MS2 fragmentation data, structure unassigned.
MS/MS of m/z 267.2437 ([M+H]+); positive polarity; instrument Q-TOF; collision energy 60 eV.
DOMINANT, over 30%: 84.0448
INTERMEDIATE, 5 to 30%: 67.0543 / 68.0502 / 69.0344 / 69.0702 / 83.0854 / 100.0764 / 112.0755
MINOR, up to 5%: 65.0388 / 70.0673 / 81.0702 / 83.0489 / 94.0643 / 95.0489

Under [M+H]+, neutral M equals 267.2437 - 1.0073 = 266.2364 Da.
Q: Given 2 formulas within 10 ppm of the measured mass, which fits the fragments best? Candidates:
C16H30N2O +2.3 ppm, 99%
C9H27FN8 +8.1 ppm, 0%
m/z 100.0764: C5H10NO+ (C16H30N2O); unassigned (C9H27FN8).
The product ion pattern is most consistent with C16H30N2O (mass error +2.3 ppm, RDBE 3).
Subformula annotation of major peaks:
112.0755 C6H10NO+, loss of C10H21N
84.0448 C4H6NO+, loss of C12H25N
83.0854 C6H11+, loss of C10H20N2O
69.0702 C5H9+, loss of C11H22N2O
68.0502 C4H6N+, loss of C12H25NO
Bond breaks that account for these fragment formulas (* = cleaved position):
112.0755 *CCC1CCC(=O)N1
84.0448 *C1CCC(=O)N1
Confirmed: C1C(C)(C)CC(NCCC2CCC(=O)N2)CC1(C)C (C16H30N2O).
